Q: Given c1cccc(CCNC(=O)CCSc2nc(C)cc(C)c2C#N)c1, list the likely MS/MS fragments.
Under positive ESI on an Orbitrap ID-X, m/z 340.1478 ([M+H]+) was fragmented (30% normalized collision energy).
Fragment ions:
[105.0696, 28] [C8H9+] [122.0961, 27] [C8H12N+] [165.0479, 100] [C8H9N2S+] [176.1069, 72] [C11H14NO+].
